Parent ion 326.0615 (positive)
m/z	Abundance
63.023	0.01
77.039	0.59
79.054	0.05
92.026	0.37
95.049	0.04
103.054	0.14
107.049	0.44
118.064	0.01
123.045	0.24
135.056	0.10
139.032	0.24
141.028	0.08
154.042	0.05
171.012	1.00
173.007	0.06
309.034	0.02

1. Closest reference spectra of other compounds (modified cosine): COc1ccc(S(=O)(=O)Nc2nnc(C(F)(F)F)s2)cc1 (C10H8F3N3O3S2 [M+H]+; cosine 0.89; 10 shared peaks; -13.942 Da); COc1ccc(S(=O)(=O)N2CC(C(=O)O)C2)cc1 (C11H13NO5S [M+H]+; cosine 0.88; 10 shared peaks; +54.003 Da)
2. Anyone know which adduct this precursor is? [M+H]+
3. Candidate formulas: C15H16ClNO3S (+0.9 ppm), C13H15N3O3S2 (-3.9 ppm), C11H12ClN7OS (+9.1 ppm); 84 CHNOPSFCl formulas within 10 ppm
4. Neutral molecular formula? C15H16ClNO3S
5. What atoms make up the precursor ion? C15H17ClNO3S+
6. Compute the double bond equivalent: 8
7. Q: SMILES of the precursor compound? COc1ccc(S(=O)(=O)NCCc2cccc(Cl)c2)cc1
8. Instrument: Bruker timsTOF Pro 2
9. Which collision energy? stepped 20/40/60 eV
10. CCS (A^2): 166.6
